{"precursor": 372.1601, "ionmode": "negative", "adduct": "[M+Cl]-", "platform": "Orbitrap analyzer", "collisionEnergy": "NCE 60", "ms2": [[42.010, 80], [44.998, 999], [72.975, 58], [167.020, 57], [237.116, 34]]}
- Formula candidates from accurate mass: C11H25ClFN9 (+0.4 ppm), C19H23N5O (+1.3 ppm), C15H28FNO6 (+1.9 ppm), C19H31NS2 (+2.7 ppm), C11H27N7O3S (+3.2 ppm); 11 CHNOPSFCl formulas within 5 ppm
- Which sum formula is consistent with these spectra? C19H23N5O
- Chemical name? N-BUTYL-2-{5,7-DIMETHYL-2-PHENYL-[1,2,4]TRIAZOLO[1,5-A]PYRIMIDIN-6-YL}ACETAMIDE
- In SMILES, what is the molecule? O=C(Cc1c(C)nc2nc(-c3ccccc3)nn2c1C)NCCCC
